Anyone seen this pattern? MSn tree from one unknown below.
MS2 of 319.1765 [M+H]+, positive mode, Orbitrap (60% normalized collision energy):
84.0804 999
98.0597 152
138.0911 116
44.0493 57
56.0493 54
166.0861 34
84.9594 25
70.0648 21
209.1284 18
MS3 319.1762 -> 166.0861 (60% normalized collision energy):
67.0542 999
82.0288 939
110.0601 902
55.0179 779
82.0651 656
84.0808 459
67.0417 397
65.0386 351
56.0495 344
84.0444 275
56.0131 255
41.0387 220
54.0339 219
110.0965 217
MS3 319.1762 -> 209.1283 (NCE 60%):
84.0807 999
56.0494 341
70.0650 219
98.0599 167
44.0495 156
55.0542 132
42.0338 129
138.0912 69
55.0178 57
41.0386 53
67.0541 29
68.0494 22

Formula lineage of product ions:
C16H23N4O3+ -(C7H11N3O)-> C9H12NO2+
C16H23N4O3+ -(C5H6N2O)-> C11H17N2O2+
- What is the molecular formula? C16H22N4O3
- Structure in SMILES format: Cc1ccc(OC2CCCN(C(=O)C3CC(=O)N(C)C3)C2)nn1
